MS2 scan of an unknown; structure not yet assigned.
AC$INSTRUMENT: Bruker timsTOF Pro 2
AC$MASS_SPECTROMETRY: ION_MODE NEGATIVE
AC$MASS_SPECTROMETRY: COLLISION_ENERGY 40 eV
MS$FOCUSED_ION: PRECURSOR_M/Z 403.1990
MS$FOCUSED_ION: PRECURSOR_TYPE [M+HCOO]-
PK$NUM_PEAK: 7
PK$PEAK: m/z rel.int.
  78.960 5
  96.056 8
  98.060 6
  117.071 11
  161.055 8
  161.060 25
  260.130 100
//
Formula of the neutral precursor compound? C19H26N4O3. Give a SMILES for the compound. COCc1cccc(CC(=O)N2CCCC(O)(Cc3nncn3C)C2)c1.
